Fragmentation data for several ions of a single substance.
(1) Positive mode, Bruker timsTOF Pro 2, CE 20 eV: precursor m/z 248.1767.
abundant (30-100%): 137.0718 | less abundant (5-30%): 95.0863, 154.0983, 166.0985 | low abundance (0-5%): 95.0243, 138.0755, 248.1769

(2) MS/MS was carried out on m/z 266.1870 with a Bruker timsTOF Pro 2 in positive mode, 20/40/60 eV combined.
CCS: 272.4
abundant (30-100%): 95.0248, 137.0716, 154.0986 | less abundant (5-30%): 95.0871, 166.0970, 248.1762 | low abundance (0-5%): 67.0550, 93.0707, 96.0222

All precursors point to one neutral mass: 265.1800 from 248.1767 as [M+H-H2O]+, 265.1797 from 266.1870 as [M+H]+.
Q: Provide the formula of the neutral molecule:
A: C14H23N3O2
Q: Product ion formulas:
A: from the [M+H-H2O]+ precursor, 166.0985 C8H12N3O+, 154.0983 C7H12N3O+, 137.0718 C7H9N2O+, 95.0863 C7H11+, 95.0243 C4H3N2O+
Q: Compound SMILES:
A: CC(C)n1ccc(C(=O)NCC2(O)CCCC2C)n1
Q: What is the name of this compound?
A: N-[(1-hydroxy-2-methylcyclopentyl)methyl]-1-(propan-2-yl)-1H-pyrazole-3-carboxamide
